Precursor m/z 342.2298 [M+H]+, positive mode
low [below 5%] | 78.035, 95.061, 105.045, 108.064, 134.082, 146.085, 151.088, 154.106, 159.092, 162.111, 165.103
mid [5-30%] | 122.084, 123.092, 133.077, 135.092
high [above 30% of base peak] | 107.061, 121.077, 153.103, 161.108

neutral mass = 341.2216
formula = C19H27N5O
fragments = 161.108 C10H13N2+, 153.103 C8H13N2O+, 107.061 C6H7N2+
rdbe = 9
smiles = Cn1ccnc1C1OCCC1CNC1CCN(c2ccccn2)CC1
instrument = Bruker timsTOF Pro 2
collision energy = 40 eV
ccs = 181.6
